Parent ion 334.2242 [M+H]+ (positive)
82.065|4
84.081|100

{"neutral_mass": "333.2165", "formula": "C17H27N5O2", "groups": "amide; tertiary amine; piperazine; pyrrolidine; pyrimidine", "smiles": "Cc1cc(O)nc(C(C)N2CCN(C(=O)C3CCCN3C)CC2)n1", "instrument": "Bruker timsTOF Pro 2", "collision_energy": "40 eV", "ccs": "177.0"}
